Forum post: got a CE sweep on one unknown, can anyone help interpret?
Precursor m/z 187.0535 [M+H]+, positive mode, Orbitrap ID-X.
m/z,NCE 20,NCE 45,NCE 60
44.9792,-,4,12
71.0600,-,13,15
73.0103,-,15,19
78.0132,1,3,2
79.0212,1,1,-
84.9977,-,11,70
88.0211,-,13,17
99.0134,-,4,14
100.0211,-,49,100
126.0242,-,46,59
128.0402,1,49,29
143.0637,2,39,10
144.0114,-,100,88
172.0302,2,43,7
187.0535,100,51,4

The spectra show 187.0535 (C7H11N2O2S+) as the strongest signal at low energy, with 100.0211 (C4H6NS+) taking its place at high energy.
Proposed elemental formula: C7H10N2O2S. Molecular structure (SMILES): Cc1nc(N(C)C)sc1C(=O)O.
